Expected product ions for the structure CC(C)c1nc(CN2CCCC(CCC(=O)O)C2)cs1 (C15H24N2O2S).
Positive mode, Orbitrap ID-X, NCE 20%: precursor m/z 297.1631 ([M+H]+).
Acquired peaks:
| Product m/z | Height | label |
| --- | --- | --- |
| 297.164 | 100.0 | C15H25N2O2S+ |
| 140.053 | 23.5 | C7H10NS+ |
| 156.102 | 2.2 | C8H14NO2+ |
